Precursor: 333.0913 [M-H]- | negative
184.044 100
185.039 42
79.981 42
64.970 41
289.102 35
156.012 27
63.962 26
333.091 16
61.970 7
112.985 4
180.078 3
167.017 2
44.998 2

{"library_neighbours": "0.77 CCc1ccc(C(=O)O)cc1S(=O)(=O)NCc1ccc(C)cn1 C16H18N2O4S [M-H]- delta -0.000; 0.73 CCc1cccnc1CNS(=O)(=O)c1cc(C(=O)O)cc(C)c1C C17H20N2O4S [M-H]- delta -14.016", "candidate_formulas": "C16H18N2O4S (-0.5 ppm), C9H13ClF2N10 (+1.4 ppm), C9H21ClFN4O4P (+3.8 ppm); 46 CHNOPSFCl formulas within 5 ppm", "formula": "C16H18N2O4S", "smiles": "CCc1ccc(S(=O)(=O)NC(C)c2cccnc2)cc1C(=O)O", "instrument": "Orbitrap ID-X", "collision_energy": "NCE 20/30/60 merged"}
